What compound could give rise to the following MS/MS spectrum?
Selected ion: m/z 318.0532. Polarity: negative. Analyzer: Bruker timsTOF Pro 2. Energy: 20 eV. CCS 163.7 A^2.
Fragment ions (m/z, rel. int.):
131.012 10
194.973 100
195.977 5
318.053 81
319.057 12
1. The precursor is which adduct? [M-H]-
2. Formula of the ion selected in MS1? C12H11F3N3O2S-
3. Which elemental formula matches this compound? C12H12F3N3O2S
4. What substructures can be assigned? sulfonamide; benzene ring; pyrazole; aryl fluoride
5. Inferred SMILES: CC(C)c1cc(NS(=O)(=O)c2cc(F)c(F)c(F)c2)[nH]n1
